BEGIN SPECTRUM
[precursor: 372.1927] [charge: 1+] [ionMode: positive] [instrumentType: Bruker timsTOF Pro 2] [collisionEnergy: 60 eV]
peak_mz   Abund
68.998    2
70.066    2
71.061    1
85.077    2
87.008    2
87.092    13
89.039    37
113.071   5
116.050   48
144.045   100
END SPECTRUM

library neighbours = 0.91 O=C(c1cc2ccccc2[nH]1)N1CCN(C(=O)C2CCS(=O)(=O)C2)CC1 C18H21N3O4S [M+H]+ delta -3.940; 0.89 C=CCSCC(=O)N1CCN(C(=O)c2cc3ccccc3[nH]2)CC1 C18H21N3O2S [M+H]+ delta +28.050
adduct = [M+H]+
formula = C20H25N3O4
fragments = 144.045 C9H6NO+; 116.050 C8H6N+; 113.071 C5H9N2O+; 87.092 C4H11N2+
rdbe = 10
smiles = CC(C)(C)C(C(=O)O)C(=O)N1CCN(C(=O)c2cc3ccccc3[nH]2)CC1
